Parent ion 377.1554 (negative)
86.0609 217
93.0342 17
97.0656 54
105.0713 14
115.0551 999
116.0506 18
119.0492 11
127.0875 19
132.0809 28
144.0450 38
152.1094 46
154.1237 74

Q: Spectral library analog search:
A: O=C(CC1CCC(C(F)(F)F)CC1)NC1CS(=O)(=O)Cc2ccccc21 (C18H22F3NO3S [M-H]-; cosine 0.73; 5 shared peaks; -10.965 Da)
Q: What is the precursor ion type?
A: [M-H]-
Q: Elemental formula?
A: C19H26N2O4S
Q: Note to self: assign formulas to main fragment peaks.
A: 154.1237 C9H16NO-, 152.1094 C9H14NO-, 144.0450 C9H6NO-, 115.0551 C9H7-, 97.0656 C6H9O-, 86.0609 C4H8NO-
Q: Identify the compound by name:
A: N-(2,2-dioxo-3,4-dihydro-1H-2lambda6-benzothiopyran-4-yl)-1-(2-methylpropanoyl)piperidine-4-carboxamide
Q: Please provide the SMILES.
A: CC(C)C(=O)N1CCC(C(=O)NC2CS(=O)(=O)Cc3ccccc32)CC1
Q: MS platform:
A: Bruker timsTOF Pro 2
Q: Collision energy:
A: 60 eV
Q: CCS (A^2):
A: 206.5
